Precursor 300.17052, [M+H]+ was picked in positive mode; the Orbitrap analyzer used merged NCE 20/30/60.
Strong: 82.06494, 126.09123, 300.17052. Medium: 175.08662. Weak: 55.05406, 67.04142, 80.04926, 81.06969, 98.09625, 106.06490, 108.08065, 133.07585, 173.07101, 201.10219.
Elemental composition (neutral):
C17H21N3O2
Structure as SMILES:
c1nc(C)oc1-c1ccc(NC(=O)CCC2CCNC2)cc1
